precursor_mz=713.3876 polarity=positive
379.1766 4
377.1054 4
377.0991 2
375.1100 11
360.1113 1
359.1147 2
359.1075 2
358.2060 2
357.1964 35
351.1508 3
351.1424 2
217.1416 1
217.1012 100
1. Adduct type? [2M+H]+
2. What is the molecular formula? C24H24N2O
3. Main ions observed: 357.1964 C24H25N2O+; 217.1012 C17H13+
4. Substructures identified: amide, secondary amine, benzene ring, pyrrolidine
5. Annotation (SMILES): O=C(NC(c1ccccc1)c1cccc2ccccc12)C1CC12CCNC2
6. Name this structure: N-[(naphthalen-1-yl)(phenyl)methyl]-5-azaspiro[2.4]heptane-1-carboxamide
7. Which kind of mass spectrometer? Bruker timsTOF Pro 2
8. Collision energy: 40 eV
9. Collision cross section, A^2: 261.4
